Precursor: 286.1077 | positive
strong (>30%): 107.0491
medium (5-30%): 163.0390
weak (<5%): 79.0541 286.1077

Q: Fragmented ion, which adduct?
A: [M+H-H2O]+
Q: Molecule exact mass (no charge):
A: 303.1107
Q: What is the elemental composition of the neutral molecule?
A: C16H17NO5
Q: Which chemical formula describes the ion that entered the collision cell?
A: C16H16NO4+
Q: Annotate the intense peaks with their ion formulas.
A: 163.0390 C9H7O3+; 107.0491 C7H7O+; 79.0541 C6H7+
Q: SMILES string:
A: COC(=O)c1ccc(C(=O)NCCC(O)c2ccco2)cc1
Q: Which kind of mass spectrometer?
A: Orbitrap ID-X
Q: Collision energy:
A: NCE 15
